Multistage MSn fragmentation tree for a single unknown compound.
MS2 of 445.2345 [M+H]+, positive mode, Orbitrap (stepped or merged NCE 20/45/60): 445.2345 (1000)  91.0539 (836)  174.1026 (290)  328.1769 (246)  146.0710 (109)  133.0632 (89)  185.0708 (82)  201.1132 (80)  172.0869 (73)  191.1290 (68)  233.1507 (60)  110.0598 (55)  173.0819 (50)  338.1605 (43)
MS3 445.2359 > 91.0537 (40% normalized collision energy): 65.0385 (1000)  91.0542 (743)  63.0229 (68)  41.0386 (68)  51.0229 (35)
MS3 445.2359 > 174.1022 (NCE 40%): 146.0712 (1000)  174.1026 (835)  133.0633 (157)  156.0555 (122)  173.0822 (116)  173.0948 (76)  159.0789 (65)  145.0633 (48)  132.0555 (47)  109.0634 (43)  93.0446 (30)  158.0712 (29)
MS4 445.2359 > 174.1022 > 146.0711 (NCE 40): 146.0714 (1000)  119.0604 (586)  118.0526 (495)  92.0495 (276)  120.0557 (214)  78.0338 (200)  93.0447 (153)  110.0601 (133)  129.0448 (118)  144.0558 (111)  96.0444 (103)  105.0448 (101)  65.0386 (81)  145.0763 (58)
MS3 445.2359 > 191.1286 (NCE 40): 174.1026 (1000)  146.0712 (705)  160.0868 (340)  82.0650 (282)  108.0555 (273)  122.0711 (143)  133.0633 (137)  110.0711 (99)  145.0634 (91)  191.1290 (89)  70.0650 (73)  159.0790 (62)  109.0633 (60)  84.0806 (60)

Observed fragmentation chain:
C25H29N6O2+ -(C18H22N6O2)-> C7H7+
C25H29N6O2+ -(C15H17N3O2)-> C10H12N3+ -(C2H4)-> C8H8N3+
Formula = C25H28N6O2
Class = Piperidines
Smiles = Cc1noc(C)c1CC(=O)N1CCCC2(C1)Nc1cccnc1N=C2NCc1ccccc1
